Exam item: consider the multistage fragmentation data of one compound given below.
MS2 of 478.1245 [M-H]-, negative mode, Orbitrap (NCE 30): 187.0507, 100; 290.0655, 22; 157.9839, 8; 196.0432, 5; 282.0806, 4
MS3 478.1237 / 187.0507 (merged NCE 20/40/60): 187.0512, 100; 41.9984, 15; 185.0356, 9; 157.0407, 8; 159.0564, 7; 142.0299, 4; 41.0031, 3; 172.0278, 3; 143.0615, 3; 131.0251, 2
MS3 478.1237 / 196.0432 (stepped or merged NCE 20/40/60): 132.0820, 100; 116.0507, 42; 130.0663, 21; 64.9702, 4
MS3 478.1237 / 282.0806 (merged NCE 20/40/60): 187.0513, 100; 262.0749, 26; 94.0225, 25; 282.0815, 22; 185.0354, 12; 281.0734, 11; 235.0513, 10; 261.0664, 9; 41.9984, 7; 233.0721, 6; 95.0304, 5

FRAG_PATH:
C25H21FN3O4S-, minus C15H14FNO2S gives C10H7N2O2-
C25H21FN3O4S-, minus C16H11FN2O2 gives C9H10NO2S-
{"formula": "C25H22FN3O4S", "smiles": "CC1Cc2ccccc2N1S(=O)(=O)c1ccc(F)c(C(=O)Nc2ccc3c(c2)CCC(=O)N3)c1"}
